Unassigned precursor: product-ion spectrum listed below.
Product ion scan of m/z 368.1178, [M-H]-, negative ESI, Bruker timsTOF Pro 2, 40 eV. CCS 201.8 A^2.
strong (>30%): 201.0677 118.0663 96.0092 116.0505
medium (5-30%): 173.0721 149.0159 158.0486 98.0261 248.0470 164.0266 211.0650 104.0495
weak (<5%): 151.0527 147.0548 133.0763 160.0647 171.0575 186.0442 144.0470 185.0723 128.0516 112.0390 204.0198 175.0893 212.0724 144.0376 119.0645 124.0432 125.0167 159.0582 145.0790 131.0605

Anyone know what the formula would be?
C20H20ClN3O2
Assigned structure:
CN1C(=O)CC(C(=O)NC2CC2c2ccccc2Cl)C1c1cccnc1
